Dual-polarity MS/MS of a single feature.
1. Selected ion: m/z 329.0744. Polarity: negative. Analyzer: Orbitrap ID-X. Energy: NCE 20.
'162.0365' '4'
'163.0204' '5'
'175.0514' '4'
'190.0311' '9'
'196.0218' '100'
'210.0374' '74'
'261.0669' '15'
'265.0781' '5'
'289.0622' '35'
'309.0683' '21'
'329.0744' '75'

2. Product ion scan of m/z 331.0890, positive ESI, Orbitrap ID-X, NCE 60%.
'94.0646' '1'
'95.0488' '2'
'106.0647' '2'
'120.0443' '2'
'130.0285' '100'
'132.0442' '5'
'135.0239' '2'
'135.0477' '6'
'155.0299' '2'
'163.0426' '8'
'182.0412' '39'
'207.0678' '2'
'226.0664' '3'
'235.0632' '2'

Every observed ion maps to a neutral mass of 330.0817 from 329.0744 as [M-H]-; 330.0817 from 331.0890 as [M+H]+.
Q: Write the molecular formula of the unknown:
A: C17H12F2N2O3
Q: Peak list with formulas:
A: from the [M+H]+ precursor, 182.0412 C9H6F2NO+; 163.0426 C9H6FNO+; 135.0477 C8H6FN+; 132.0442 C8H6NO+; 130.0285 C8H4NO+
Q: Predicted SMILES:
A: c1cccc2c1C(F)(F)C(=O)N(CC(=O)Nc1ccccc1)C2=O
